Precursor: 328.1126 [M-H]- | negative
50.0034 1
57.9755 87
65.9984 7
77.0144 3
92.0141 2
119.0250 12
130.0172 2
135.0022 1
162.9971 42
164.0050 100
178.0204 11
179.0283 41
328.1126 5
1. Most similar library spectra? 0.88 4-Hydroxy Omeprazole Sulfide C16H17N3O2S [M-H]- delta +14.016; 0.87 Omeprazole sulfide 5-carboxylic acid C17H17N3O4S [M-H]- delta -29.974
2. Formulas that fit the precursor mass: C8H21FN7O2PS (-0.1 ppm), C17H19N3O2S (+0.2 ppm), C25H15N (-1.7 ppm), C14H17F2N3O4 (+3.5 ppm), C15H24NO3PS (-4.8 ppm); 27 CHNOPSFCl formulas within 5 ppm
3. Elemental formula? C17H19N3O2S
4. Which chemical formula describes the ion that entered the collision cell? C17H18N3O2S-
5. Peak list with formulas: 179.0283 C8H7N2OS-, 178.0204 C8H6N2OS-, 164.0050 C7H4N2OS-, 162.9971 C7H3N2OS-
6. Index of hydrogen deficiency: 10
7. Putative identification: Ufiprazole
8. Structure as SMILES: [nH]1c(SCc2ncc(C)c(OC)c2C)nc2ccc(OC)cc12
9. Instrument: Orbitrap ID-X, MSn scans merged into one pseudo-MS2
10. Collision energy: merged NCE 20/30/40/60
